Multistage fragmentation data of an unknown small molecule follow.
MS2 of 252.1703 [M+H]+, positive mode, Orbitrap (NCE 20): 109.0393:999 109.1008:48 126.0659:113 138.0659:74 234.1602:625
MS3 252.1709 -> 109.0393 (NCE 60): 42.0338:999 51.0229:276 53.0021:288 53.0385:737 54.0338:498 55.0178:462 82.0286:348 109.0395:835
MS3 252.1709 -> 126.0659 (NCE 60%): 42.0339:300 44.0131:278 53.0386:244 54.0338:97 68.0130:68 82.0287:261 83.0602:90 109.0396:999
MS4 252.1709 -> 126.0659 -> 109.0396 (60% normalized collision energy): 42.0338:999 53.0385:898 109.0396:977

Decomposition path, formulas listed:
C13H22N3O2+ -(C8H17NO)-> C5H5N2O+
C13H22N3O2+ -(C8H14O)-> C5H8N3O+ -(H3N)-> C5H5N2O+
What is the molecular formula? C13H21N3O2
Tentative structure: Cn1cc(C(=O)NCC2(O)CCCCCC2)cn1
